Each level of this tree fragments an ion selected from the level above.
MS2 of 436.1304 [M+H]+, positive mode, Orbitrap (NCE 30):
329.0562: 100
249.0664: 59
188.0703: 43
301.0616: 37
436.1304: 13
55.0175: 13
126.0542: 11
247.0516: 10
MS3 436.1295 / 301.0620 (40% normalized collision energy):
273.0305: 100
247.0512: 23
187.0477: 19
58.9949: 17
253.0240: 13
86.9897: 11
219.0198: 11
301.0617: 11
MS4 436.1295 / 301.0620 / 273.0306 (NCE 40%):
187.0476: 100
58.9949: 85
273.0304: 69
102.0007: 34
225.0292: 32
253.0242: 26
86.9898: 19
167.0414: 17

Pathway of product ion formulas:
C21H21F3N3O2S+, minus C8H9NO gives C13H12F3N2OS+, minus C2H4 gives C11H8F3N2OS+
Assigned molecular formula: C21H20F3N3O2S
Structure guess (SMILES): CCN1C(=O)C(CC(=O)Nc2cccc(C)c2)SC1=Nc1cccc(C(F)(F)F)c1
